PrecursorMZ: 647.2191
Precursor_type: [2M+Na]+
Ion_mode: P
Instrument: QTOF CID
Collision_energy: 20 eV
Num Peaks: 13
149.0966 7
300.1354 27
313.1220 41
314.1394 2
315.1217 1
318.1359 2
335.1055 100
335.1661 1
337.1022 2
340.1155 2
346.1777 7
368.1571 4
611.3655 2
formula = C14H20N2O4S
smiles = CCS(=O)(=O)NCC(=O)N1CC(C)Oc2cc(C)ccc21
